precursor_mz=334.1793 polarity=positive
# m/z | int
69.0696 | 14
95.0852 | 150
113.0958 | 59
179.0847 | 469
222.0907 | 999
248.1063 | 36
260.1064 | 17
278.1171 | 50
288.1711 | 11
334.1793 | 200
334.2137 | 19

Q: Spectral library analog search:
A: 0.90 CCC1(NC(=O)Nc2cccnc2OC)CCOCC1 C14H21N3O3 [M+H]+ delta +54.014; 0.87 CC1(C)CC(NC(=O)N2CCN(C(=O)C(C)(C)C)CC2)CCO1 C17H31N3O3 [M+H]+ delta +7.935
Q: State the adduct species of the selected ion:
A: [M+H]+
Q: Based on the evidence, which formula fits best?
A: C14H27N3O4S
Q: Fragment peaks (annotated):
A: 278.1171 C10H20N3O4S+, 248.1063 C9H18N3O3S+, 222.0907 C7H16N3O3S+, 179.0847 C6H15N2O2S+, 113.0958 C7H13O+, 95.0852 C7H11+
Q: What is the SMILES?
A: CCS(=O)(=O)N1CCN(C(=O)NC2CCOC(C)(C)C2)CC1
Q: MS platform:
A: Orbitrap ID-X
Q: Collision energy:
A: 15% (normalized)
